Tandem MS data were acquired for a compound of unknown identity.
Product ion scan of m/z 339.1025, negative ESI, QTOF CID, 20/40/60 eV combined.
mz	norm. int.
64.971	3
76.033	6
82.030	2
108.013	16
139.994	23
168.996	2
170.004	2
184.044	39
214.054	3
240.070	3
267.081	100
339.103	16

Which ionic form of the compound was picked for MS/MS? [M-H]-. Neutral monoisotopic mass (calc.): 340.1093. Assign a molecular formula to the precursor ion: C15H19N2O5S-. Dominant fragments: 267.081 C12H15N2O3S-, 184.044 C8H10NO2S-, 139.994 C6H4O2S-, 108.013 C2H6NO2S-, 76.033 C6H4-. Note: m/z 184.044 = C8H10NO2S-. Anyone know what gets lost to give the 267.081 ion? C3H4O2. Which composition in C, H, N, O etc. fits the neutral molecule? C15H20N2O5S. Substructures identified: carboxylic acid, amide, sulfonamide, benzene ring. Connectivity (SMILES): c1cc(S(=O)(=O)N(C)C)ccc1C(=O)N(CCC(=O)O)C1CC1.
